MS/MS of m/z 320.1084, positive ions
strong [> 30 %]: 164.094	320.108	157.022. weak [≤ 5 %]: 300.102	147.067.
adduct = [M+H]+
neutral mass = 319.1000
candidate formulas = C12H24ClF2NS2 (+1.4 ppm), C10H12F3N7O2 (+2.1 ppm), C15H15ClFN5 (+3.5 ppm), C10H21ClF2N3O2P (-5.2 ppm), C10H24Cl2N3O2P (+8.8 ppm); 60 CHNOPSFCl formulas within 10 ppm
formula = C15H15ClFN5
smiles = c12cnn(C)c1nc(C)nc2NC(C)c1ccc(F)cc1Cl
name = N-[(1R)-1-(2-chloro-4-fluorophenyl)ethyl]-1,6-dimethyl-1H-pyrazolo[3,4-d]pyrimidin-4-amine
instrument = Bruker timsTOF Pro 2
collision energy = 20 eV
